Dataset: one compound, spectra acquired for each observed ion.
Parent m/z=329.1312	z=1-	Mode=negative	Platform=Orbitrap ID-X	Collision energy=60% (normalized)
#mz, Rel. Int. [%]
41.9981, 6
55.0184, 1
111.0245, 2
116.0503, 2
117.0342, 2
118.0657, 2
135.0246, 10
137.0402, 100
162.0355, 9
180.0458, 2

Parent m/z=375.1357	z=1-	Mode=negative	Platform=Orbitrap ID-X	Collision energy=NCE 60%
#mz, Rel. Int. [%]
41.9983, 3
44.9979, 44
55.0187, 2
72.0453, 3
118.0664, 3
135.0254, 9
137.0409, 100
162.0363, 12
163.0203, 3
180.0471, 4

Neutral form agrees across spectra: 330.1385 from 329.1312 as [M-H]-, 330.1375 from 375.1357 as [M+HCOO]-.
1. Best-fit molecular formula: C18H19FN2O3
2. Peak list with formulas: from the [M+HCOO]- precursor, 180.0471 C9H7FNO2-, 162.0363 C9H5FNO-, 137.0409 C8H6FO-, 135.0254 C8H4FO-, 41.9983 CNO-
3. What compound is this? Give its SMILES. O=C(NCC(CO)Cc1cccnc1)C1Cc2cc(F)ccc2O1
